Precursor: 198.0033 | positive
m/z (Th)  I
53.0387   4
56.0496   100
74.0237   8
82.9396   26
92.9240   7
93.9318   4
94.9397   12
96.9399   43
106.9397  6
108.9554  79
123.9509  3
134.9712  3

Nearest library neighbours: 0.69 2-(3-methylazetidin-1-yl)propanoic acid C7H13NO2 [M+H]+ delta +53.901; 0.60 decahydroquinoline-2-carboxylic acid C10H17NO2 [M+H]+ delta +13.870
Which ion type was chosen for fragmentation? [M+H]+
Anyone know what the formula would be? C5H11NO2Se
Biosynthetic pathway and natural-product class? Amino acids and Peptides > Small peptides > Aminoacids
Which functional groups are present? carboxylic acid; primary amine
What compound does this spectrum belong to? L-selenomethionine
Molecular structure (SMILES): C[Se]CCC(N)C(=O)O
Taxonomic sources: Homo sapiens, Allium sativum
MS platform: Orbitrap ID-X
CE: 60% (normalized)
